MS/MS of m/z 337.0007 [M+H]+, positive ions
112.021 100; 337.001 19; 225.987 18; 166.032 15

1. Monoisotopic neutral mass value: 335.9932
2. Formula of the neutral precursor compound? C14H13BrN2OS
3. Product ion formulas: 225.987 C9H9BrNO+; 166.032 C8H8NOS+; 112.021 C5H6NS+
4. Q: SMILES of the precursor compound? O=C(CCSc1ccccn1)Nc1ccc(Br)cc1
5. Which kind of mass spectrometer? Orbitrap ID-X
6. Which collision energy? NCE 15%
